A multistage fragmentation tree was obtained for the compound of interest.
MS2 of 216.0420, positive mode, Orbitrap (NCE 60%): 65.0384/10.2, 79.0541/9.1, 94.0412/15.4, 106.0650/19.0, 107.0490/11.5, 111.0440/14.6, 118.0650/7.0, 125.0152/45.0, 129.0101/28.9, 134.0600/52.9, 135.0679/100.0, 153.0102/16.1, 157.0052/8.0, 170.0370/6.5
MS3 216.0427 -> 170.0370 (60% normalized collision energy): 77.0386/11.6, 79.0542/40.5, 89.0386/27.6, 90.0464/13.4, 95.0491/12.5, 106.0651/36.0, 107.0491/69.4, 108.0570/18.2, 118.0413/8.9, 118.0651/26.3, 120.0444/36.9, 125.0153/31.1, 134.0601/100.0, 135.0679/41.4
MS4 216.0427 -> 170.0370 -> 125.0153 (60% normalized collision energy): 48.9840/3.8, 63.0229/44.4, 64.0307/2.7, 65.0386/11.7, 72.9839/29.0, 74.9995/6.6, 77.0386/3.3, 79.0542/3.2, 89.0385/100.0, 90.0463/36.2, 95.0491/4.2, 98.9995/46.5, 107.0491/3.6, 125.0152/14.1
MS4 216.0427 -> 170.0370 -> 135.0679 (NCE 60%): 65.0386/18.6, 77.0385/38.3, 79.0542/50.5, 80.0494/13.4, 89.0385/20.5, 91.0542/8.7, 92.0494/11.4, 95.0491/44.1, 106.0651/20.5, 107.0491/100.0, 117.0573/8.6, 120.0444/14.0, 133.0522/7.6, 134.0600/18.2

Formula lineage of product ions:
C9H11ClNO3+ -(CH2O2)-> C8H9ClNO+ -(CH3NO)-> C7H6Cl+
C9H11ClNO3+ -(CH2O2)-> C8H9ClNO+ -(Cl)-> C8H9NO+
Question: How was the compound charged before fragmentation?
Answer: [M+H]+
Question: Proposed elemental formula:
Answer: C9H10ClNO3
Question: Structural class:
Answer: Organic acids and derivatives > Carboxylic acids and derivatives > Amino acids, peptides, and analogues
Question: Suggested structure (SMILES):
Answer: NC(Cc1ccc(O)c(Cl)c1)C(=O)O
Question: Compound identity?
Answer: 3-Chloro-L-tyrosine
Question: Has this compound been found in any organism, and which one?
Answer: Homo sapiens
